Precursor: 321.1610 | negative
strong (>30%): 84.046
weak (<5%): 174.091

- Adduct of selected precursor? [M-H]-
- Neutral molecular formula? C20H22N2O2
- What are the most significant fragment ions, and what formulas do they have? 84.046 C4H6NO-
- What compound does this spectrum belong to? N-(3-ethylphenyl)-4-[(2-oxopyrrolidin-1-yl)methyl]benzamide
- Any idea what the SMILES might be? CCc1cccc(NC(=O)c2ccc(CN3CCCC3=O)cc2)c1
- Instrument: Bruker timsTOF Pro 2
- Which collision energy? 60 eV
- Collision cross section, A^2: 192.9
